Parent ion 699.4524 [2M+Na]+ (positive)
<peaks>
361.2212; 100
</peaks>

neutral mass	338.2318
formula	C17H30N4O3
fragments	361.2212 C17H30N4NaO3+
instrument	Bruker timsTOF Pro 2
collision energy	20 eV
ccs	271.2
